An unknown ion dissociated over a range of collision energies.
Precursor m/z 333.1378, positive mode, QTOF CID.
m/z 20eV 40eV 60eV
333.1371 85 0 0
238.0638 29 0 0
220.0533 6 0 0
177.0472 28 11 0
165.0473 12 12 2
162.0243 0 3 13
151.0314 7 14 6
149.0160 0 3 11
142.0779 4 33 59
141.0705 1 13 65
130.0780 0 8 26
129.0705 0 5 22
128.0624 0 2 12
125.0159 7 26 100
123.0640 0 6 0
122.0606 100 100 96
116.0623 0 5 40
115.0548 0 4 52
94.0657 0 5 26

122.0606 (C7H8NO+) dominates at low energy and 125.0159 (C7H6Cl+) at high energy.
Adduct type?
[M+H]+
For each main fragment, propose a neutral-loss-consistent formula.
238.0638 C12H13ClNO2+, 177.0472 C11H10Cl+, 165.0473 C10H10Cl+, 162.0243 C10H7Cl+, 151.0314 C9H8Cl+, 149.0160 C9H6Cl+, 142.0779 C11H10+, 141.0705 C11H9+
What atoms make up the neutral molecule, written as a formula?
C18H21ClN2O2
Structural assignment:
Cc1ccc(C(=O)N2CC(CO)C(c3ccc(Cl)cc3)C2)n1C
